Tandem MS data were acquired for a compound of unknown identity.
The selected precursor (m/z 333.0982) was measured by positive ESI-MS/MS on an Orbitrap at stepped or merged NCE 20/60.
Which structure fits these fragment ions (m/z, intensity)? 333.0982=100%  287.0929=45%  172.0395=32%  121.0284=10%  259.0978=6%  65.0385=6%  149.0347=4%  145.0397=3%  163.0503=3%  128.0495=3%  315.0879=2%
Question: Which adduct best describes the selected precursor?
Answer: [M+H-H2O]+
Question: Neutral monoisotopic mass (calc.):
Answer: 350.1015
Question: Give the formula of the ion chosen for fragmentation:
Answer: C18H13N4O3+
Question: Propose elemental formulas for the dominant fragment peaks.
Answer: 287.0929 C17H11N4O+; 259.0978 C16H11N4+; 121.0284 C7H5O2+
Question: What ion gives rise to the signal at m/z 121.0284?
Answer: C7H5O2+
Question: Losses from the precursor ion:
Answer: CH2O2 (formic acid (or H2O + CO)) to 287.0929
Question: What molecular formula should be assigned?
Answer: C18H14N4O4
Question: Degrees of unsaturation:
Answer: 14
Question: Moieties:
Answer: carboxylic acid, aniline nitrogen, benzene ring, pyrimidine
Question: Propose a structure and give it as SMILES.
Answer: O=C(O)c1cccc(Nc2ccnc(Nc3ccccc3C(=O)O)n2)c1
